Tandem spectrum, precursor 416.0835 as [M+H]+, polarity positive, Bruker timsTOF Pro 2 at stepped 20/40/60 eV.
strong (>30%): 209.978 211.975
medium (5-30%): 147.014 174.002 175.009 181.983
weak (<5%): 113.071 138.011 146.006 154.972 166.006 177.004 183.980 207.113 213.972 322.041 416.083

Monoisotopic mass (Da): 415.0757. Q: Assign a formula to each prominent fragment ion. 209.978 C9H5ClNOS+; 181.983 C8H5ClNS+; 174.002 C9H4NOS+; 147.014 C8H5NS+; 146.006 C8H4NS+. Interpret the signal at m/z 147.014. C8H5NS+. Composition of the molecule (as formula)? C20H18ClN3O3S. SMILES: O=C(Oc1ccccc1)N1CCN(C(=O)c2c[nH]cc2-c2ccc(Cl)s2)CC1. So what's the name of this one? phenyl 4-[4-(5-chlorothiophen-2-yl)-1H-pyrrole-3-carbonyl]piperazine-1-carboxylate.
